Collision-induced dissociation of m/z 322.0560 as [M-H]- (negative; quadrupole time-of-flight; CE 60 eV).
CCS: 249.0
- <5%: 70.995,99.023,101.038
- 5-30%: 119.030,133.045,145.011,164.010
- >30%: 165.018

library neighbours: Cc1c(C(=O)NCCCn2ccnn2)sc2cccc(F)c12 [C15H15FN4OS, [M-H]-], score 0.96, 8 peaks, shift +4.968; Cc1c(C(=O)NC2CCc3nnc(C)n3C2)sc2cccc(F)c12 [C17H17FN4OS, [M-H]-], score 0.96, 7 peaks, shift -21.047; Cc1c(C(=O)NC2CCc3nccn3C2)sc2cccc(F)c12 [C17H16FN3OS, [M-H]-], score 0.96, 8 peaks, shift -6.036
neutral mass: 323.0628
candidate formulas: C15H14FNO4S (+1.6 ppm), C18H11ClFN3 (+2.2 ppm), C10H10ClN9O2 (-4.1 ppm); 76 CHNOPSFCl formulas within 10 ppm
formula: C15H14FNO4S
fragments: 165.018 C9H6FS-; 164.010 C9H5FS-; 145.011 C9H5S-
smiles: Cc1c(C(=O)N2CCOCC2C(=O)O)sc2cccc(F)c12
